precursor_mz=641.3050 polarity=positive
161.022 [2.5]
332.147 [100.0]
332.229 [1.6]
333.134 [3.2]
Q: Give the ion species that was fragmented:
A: [2M+Na]+
Q: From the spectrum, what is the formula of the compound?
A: C16H23NO5
Q: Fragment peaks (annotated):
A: 332.147 C16H23NNaO5+
Q: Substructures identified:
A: carboxylic acid, amide, furan
Q: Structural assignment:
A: Cc1oc(CNC(=O)COC2CCCC(C)C2)cc1C(=O)O
Q: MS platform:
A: Bruker timsTOF Pro 2
Q: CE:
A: 40 eV
Q: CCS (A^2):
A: 243.9
